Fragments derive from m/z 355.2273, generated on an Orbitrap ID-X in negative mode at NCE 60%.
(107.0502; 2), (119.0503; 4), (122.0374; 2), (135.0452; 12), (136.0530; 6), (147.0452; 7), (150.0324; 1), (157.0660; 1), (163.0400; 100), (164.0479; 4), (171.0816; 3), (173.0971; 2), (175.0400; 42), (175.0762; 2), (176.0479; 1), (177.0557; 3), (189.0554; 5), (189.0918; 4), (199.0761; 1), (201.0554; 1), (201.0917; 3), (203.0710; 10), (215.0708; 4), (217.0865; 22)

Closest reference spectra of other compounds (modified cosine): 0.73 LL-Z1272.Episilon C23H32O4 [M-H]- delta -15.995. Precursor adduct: [M-H]-. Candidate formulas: C13H30F2N6O3 (-0.5 ppm), C18H33ClN4O (+0.8 ppm), C23H32O3 (-1.6 ppm); 12 CHNOPSFCl formulas within 5 ppm. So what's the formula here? C23H32O3. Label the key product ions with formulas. 217.0865 C13H13O3-; 203.0710 C12H11O3-; 163.0400 C9H7O3-; 147.0452 C9H7O2-; 135.0452 C8H7O2-. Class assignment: Lipids and lipid-like molecules > Prenol lipids > Sesquiterpenoids. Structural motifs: aldehyde, phenol, benzene ring, prenyl. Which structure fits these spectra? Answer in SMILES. CC(C)=CCCC(C)=CCCC(C)=CCc1c(O)cc(C)c(C=O)c1O. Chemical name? Ilicicolin B. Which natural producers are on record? Neonectria coccinea, Nectria selenosporii, Albatrellus ovinus.
